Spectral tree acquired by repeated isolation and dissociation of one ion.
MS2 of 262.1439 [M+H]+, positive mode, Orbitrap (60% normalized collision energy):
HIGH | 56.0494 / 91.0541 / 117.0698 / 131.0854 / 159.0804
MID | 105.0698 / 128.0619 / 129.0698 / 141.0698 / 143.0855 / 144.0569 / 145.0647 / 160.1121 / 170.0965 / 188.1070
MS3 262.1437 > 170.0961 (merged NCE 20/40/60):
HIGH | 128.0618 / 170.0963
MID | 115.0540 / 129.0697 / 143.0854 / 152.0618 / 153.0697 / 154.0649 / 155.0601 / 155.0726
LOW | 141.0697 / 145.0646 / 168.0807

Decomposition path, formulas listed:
C15H20NO3+ -(C3H8O3)-> C12H12N+
Formula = C15H19NO3
Smiles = CCOC(=O)CN1C(=O)CC(c2ccccc2)C1C
Name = Ethyl 2-(2-methyl-5-oxo-3-phenylpyrrolidin-1-yl)acetate
